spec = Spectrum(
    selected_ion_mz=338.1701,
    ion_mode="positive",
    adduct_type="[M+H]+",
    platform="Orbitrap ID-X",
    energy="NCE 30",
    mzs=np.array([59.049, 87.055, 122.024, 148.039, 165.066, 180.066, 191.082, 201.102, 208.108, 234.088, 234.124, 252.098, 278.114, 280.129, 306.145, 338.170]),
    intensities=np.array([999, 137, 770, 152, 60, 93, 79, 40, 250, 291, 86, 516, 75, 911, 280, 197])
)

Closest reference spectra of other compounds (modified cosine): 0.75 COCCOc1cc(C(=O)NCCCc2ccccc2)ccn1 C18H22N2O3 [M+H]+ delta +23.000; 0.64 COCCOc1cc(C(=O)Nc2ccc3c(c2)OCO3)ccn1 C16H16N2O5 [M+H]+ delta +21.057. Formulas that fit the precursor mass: C11H23F4N3O4 (+1.1 ppm), C14H25F2N3O2S (-2.2 ppm), C16H23N3O5 (-2.8 ppm), C12H19F4N7 (-2.9 ppm), C20H23N3S (+4.6 ppm); 15 CHNOPSFCl formulas within 5 ppm. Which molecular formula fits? C16H23N3O5. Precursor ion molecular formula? C16H24N3O5+. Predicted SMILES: CCOC(=O)N1CCN(C(=O)c2ccnc(OCCOC)c2)CC1.
